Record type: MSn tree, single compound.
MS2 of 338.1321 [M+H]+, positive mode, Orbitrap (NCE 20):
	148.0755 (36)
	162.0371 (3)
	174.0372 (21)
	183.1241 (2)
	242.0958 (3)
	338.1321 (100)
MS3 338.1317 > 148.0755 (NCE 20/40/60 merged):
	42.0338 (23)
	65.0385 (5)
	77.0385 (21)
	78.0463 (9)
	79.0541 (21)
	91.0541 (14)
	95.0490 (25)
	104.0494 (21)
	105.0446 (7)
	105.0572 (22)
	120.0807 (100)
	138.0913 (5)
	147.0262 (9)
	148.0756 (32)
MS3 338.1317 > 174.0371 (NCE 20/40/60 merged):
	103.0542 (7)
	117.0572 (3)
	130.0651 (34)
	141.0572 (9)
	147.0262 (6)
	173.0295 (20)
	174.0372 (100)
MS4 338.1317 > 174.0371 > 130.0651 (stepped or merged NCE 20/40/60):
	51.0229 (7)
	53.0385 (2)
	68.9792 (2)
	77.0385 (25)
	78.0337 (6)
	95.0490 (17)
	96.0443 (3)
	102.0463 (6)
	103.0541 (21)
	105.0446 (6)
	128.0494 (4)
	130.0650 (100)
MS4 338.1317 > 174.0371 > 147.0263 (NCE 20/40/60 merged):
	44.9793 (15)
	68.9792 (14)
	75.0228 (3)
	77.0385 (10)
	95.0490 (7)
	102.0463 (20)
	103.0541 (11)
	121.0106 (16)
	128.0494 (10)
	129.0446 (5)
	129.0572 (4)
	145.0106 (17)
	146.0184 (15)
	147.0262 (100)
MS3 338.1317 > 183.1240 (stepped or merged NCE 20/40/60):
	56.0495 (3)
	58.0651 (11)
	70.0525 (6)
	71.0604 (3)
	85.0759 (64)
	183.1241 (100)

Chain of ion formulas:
C19H20N3OS+ -(C10H10N2S)-> C9H10NO+
C19H20N3OS+ -(C9H12N2O)-> C10H8NS+ -(CS)-> C9H8N+
C19H20N3OS+ -(C9H12N2O)-> C10H8NS+ -(CHN)-> C9H7S+
Formula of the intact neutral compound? C19H19N3OS
Structure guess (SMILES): c1cnc(-c2cccs2)c(CNC(=O)c2cccc(N(C)C)c2)c1
